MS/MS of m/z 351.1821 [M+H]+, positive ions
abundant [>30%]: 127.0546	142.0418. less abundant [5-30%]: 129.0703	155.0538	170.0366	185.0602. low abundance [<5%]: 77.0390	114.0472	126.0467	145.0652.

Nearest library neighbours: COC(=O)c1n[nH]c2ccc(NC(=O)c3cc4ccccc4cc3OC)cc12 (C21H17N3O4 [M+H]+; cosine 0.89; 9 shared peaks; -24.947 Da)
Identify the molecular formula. C20H22N4O2
Which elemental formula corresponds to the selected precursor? C20H23N4O2+
Q: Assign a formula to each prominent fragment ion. 185.0602 C12H9O2+; 129.0703 C10H9+; 127.0546 C10H7+; 114.0472 C9H6+
Substructures: amide; methoxy; benzene ring; piperidine
Structure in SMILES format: COc1cc2ccccc2cc1C(=O)N1CCCC(c2nncn2C)C1
Instrument: Bruker timsTOF Pro 2
CE: 60 eV
CCS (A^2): 185.6
